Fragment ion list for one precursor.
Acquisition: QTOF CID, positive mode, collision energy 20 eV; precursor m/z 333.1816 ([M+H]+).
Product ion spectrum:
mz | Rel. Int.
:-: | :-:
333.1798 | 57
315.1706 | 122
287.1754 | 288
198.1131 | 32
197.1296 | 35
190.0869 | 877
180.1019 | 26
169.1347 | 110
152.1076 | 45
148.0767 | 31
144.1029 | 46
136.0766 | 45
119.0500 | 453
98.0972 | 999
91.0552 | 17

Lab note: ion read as [M+H]+, so M = 333.1816 - 1.0073 = 332.1743 Da.
Candidates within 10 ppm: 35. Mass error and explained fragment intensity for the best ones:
C9H26FN6O4P +1.8 ppm, 78%
C18H24N2O4 +2.2 ppm, 100%
C16H21FN6O -5.3 ppm, 98%
Equal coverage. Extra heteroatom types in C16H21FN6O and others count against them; C18H24N2O4 stands (+2.2 ppm, RDBE 8).
Candidate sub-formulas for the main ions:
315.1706 C18H23N2O3+, loss of water (H2O)
287.1754 C17H23N2O2+, loss of formic acid (or H2O + CO) (CH2O2)
190.0869 C11H12NO2+, loss of C7H13NO2
169.1347 C9H17N2O+, loss of C9H8O3
144.1029 C7H14NO2+, loss of C11H11NO2
119.0500 C8H7O+, loss of C10H18N2O3
98.0972 C6H12N+, loss of C12H13NO4
Cleaved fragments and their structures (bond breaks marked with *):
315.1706 *C(=O)C1(NC(=O)CCNC(=O)c2ccccc2C)CCCCC1
287.1754 *C1(NC(=O)CCNC(=O)c2ccccc2C)CCCCC1
190.0869 *C(=O)CCNC(=O)c1ccccc1C
169.1347 *NCCC(=O)NC1(*)CCCCC1
Structure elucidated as Cc1ccccc1C(=O)NCCC(=O)NC1(C(=O)O)CCCCC1; its formula is C18H24N2O4.
